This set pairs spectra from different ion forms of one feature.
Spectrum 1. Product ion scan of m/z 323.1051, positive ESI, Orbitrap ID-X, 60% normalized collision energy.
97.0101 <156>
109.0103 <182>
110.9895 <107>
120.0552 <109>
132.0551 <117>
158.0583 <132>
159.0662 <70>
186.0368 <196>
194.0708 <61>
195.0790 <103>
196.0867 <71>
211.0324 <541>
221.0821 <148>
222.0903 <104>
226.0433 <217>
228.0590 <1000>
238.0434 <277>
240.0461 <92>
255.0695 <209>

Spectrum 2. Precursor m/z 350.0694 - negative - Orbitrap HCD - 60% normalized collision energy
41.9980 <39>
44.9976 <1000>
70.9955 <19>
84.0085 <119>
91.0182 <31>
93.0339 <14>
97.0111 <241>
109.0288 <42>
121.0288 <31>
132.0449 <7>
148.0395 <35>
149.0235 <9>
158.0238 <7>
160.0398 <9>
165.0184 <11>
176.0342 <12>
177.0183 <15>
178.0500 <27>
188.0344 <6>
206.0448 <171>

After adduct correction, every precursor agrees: 305.0713 from 323.1051 as [M+NH4]+; 305.0712 from 350.0694 as [M+HCOO]-.
Question: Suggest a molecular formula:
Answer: C15H15NO4S
Question: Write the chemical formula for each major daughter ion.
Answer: from the [M+NH4]+ precursor, 228.0590 C14H12OS+, 226.0433 C14H10OS+, 110.9895 C5H3OS+, 109.0103 C6H5S+, 97.0101 C5H5S+
Question: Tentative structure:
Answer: Cc1ccsc1C(O)CNC(=O)c1ccc2c(c1)OCO2
